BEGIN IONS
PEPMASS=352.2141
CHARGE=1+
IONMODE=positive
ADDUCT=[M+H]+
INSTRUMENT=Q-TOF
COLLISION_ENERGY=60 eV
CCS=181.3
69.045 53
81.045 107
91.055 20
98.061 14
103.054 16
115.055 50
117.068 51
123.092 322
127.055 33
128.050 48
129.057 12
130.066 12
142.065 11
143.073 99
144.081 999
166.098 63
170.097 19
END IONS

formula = C20H25N5O
precursor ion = C20H26N5O+
fragments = 144.081 C10H10N+, 123.092 C7H11N2+, 81.045 C4H5N2+
groups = urea; benzene ring; indole; pyrazole
smiles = CC(CNC(=O)N1CCCn2c(cc3ccccc32)C1)Cn1cccn1
name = N-[2-methyl-3-(1H-pyrazol-1-yl)propyl]-1H,2H,3H,4H,5H-[1,4]diazepino[1,2-a]indole-2-carboxamide
